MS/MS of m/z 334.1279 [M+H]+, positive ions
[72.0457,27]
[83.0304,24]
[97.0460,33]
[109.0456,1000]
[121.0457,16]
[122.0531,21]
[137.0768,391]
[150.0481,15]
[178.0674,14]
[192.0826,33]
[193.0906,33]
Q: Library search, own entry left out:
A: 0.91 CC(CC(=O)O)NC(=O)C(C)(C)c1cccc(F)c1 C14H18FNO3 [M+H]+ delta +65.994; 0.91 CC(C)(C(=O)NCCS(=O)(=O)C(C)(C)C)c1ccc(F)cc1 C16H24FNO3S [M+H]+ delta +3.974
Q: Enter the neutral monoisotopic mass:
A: 333.1199
Q: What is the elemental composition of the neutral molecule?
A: C18H20FNO2S
Q: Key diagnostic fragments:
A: 109.0456 = fluorobenzyl
Q: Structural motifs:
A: amide; benzene ring; aryl fluoride
Q: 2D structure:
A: CC(C)(C(=O)NCCS(=O)c1ccccc1)c1ccc(F)cc1
Q: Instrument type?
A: Bruker timsTOF Pro 2
Q: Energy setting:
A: 60 eV
Q: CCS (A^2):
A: 177.8
